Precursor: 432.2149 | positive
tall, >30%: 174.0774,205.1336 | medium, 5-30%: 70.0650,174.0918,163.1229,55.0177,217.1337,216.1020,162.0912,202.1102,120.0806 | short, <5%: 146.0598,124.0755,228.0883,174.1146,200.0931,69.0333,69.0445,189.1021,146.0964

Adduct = [M+H]+
Formula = C23H25N7O2
Precursor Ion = C23H26N7O2+
Groups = amide; ketone; aniline nitrogen; benzene ring; piperazine; pyrazole; pyrimidine
Smiles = CC(=O)c1ccc(N2CCN(C(=O)C3CN(c4cc(-n5cccn5)ncn4)C3)CC2)cc1
Instrument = Orbitrap ID-X
Collision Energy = NCE 60
